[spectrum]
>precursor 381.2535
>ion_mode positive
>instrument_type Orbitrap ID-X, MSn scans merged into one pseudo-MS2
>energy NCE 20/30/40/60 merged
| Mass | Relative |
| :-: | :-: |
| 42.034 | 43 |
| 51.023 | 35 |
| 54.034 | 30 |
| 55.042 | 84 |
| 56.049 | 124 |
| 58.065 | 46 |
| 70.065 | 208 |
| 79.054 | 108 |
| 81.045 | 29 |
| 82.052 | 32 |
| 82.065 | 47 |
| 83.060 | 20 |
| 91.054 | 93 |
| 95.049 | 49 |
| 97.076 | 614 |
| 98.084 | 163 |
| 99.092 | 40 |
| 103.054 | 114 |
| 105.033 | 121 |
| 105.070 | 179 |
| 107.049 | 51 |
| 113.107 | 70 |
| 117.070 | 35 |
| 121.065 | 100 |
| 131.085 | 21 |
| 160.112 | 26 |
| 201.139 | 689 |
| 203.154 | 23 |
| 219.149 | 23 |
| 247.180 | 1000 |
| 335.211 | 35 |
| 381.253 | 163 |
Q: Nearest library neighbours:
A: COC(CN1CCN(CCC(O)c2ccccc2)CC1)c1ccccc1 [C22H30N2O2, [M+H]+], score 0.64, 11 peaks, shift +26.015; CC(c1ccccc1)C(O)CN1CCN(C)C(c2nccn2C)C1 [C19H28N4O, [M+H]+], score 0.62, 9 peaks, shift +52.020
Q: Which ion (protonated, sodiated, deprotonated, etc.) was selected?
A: [M+H]+
Q: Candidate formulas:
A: C24H32N2O2 (-0.4 ppm), C19H35F3N2S (-2.8 ppm), C18H38Cl2N4 (-3.0 ppm), C19H32F4N2O (+3.0 ppm), C17H29FN8O (+3.6 ppm); 15 CHNOPSFCl formulas within 5 ppm
Q: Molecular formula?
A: C24H32N2O2
Q: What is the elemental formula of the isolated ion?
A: C24H33N2O2+
Q: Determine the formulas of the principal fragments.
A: 247.180 C15H23N2O+, 201.139 C13H17N2+, 105.070 C8H9+, 105.033 C7H5O+, 98.084 C5H10N2+, 97.076 C5H9N2+, 70.065 C4H8N+, 56.049 C3H6N+
Q: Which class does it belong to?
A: Organic oxygen compounds > Organooxygen compounds > Carbonyl compounds
Q: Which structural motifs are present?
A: ketone, tertiary amine, benzene ring, piperazine
Q: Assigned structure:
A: CCOC(CN1CCN(CC(C)C(=O)c2ccccc2)CC1)c1ccccc1
Q: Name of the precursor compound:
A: Eprazinone
